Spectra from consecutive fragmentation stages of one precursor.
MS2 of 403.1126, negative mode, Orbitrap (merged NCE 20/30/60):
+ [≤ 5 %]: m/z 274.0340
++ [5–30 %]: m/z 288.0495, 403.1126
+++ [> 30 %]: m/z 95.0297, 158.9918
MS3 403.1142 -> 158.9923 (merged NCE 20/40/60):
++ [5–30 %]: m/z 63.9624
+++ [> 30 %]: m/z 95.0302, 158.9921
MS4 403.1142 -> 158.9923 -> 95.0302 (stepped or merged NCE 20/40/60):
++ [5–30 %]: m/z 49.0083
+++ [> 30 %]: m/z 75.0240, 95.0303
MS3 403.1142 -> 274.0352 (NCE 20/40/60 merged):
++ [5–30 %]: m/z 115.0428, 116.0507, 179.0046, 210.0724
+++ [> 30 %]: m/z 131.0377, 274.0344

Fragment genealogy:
C20H20FN2O4S- -(C14H16N2O2)-> C6H4FO2S- -(O2S)-> C6H4F-
C20H20FN2O4S- -(C6H11NO2)-> C14H9FNO2S-
Adduct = [M-H]-
Formula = C20H21FN2O4S
Smiles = COCCCNC(=O)Cn1cc(S(=O)(=O)c2ccc(F)cc2)c2ccccc21
